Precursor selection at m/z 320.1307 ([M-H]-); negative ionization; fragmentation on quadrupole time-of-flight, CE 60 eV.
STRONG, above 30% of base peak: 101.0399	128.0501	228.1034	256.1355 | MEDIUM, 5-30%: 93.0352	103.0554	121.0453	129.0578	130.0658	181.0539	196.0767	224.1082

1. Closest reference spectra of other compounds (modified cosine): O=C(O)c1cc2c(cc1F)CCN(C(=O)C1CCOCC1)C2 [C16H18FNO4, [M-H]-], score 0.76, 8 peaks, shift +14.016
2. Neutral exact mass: 321.1376
3. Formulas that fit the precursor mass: C17H20FNO4 (+1.1 ppm), C14H21F2NO5 (-2.5 ppm), C18H16FN5 (-3.1 ppm), C15H17F2N5O (-6.7 ppm); 36 CHNOPSFCl formulas within 10 ppm
4. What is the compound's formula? C17H20FNO4
5. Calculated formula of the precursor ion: C17H19FNO4-
6. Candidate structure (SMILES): COC1(CC(=O)N2CCc3cc(F)c(C(=O)O)cc3C2)CCC1
